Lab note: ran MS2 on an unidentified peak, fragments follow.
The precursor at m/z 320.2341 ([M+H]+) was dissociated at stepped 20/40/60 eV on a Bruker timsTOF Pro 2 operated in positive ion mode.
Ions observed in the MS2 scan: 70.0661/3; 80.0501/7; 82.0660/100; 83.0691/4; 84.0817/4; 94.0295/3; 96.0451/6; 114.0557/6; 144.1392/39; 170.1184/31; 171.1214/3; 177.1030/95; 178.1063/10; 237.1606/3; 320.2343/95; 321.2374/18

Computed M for [M+H]+: 320.2341 - 1.0073 = 319.2268
Mass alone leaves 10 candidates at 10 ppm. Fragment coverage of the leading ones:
C15H30FN3O3 -0.9 ppm, 53%
C18H29N3O2 +2.7 ppm, 87%
C13H30ClN7 +5.3 ppm, 61%
C15H33N3O2S -7.9 ppm, 54%
In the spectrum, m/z 144.1392 is attributed to C8H18NO+ from C18H29N3O2, which C13H30ClN7 cannot reproduce.
Top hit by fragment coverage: C18H29N3O2 [+2.7 ppm, RDBE 6]
Fragment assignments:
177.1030 C10H13N2O+, loss of C8H17NO
170.1184 C9H16NO2+, loss of C9H14N2
144.1392 C8H18NO+, loss of C10H12N2O
114.0557 C5H8NO2+, loss of C13H22N2
96.0451 C5H6NO+, loss of C13H24N2O
82.0660 C5H8N+, loss of C13H22N2O2
80.0501 C5H6N+, loss of C13H24N2O2
Identification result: 4-{2-[3-(2-methylpropoxy)pyrrolidine-1-carbonyl]-1H-pyrrol-1-yl}piperidine (C18H29N3O2) with SMILES CC(C)COC1CCN(C(=O)c2cccn2C2CCNCC2)C1.
